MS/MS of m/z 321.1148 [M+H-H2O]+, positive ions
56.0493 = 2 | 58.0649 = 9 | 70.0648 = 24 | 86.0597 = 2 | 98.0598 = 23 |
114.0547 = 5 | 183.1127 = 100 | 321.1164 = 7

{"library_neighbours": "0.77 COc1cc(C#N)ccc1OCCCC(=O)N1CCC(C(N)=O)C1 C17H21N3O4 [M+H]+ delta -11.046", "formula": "C18H15FN4O2", "instrument": "Orbitrap ID-X", "collision_energy": "merged NCE 20/30/60"}
